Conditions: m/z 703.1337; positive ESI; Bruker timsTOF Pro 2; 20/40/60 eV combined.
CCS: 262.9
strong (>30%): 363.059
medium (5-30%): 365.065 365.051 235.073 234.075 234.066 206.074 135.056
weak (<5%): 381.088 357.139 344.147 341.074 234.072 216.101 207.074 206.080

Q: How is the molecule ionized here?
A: [2M+Na]+
Q: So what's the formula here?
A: C17H13ClN4O2
Q: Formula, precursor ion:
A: C34H26Cl2N8NaO4+
Q: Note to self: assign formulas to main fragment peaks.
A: 234.066 C14H8N3O+, 135.056 C7H7N2O+
Q: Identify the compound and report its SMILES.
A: N#Cc1ccc(C(=O)N2CCNC(=O)C2c2ccccc2Cl)nc1
